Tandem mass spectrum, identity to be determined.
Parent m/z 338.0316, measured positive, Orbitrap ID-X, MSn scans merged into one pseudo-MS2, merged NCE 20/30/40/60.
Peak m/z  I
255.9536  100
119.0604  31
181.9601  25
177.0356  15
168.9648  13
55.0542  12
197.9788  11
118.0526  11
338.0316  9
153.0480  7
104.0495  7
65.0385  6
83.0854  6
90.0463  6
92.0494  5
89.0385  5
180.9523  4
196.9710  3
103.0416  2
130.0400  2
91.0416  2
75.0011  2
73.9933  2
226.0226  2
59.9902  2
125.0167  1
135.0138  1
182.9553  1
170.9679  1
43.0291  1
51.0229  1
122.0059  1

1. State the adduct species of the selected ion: [M+H]+
2. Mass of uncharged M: 337.0248
3. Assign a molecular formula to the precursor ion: C14H17BrN3S+
4. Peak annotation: 255.9536 C8H7BrN3S+; 177.0356 C8H7N3S+; 153.0480 C7H9N2S+; 83.0854 C6H11+; 55.0542 C4H7+
5. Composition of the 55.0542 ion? C4H7+
6. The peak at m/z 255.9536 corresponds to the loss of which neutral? C6H10
7. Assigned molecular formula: C14H16BrN3S
8. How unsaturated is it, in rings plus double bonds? 8
9. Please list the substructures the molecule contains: benzene ring; aryl bromide
10. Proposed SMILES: S=c1[nH]nc(-c2ccccc2Br)n1C1CCCCC1
11. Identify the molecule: 5-(2-bromophenyl)-4-cyclohexyl-4H-1,2,4-triazole-3-thiol
